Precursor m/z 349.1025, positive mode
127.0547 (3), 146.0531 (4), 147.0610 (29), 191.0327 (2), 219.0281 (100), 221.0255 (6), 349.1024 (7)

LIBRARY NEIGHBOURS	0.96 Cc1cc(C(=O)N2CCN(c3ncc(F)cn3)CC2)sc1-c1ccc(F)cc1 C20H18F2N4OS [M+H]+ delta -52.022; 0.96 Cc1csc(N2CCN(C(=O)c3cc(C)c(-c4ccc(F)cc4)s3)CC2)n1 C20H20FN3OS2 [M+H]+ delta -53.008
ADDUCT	[M+H]+
CANDIDATE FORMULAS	C25H13FO (+0.5 ppm), C17H17FN2O3S (+2.4 ppm), C14H22Cl2N4S (+2.9 ppm); 107 CHNOPSFCl formulas within 10 ppm
FORMULA	C17H17FN2O3S
FRAGMENTS	221.0255 C11H9O3S+; 219.0281 C12H8FOS+
RDBE	10
SMILES	Cc1sc(C(=O)N2CCOC(C(N)=O)C2)cc1-c1ccc(F)cc1
INSTRUMENT	Bruker timsTOF Pro 2
COLLISION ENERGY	stepped 20/40/60 eV
CCS	182.9
